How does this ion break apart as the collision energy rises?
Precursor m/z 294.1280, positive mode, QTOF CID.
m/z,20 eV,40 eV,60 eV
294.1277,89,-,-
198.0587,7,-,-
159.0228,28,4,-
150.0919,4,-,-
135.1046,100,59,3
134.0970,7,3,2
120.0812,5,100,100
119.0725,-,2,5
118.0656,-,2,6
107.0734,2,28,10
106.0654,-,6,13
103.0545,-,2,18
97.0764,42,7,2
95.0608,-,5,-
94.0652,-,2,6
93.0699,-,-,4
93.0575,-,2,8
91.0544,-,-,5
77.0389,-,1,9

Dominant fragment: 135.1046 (C9H13N+) at low energy, 120.0812 (C8H10N+) at high energy.
1. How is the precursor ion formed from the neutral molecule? [M+H]+
2. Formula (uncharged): C14H19N3O2S
3. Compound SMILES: Cc1nc(S(=O)(=O)Nc2cccc(C(C)C)c2)cn1C
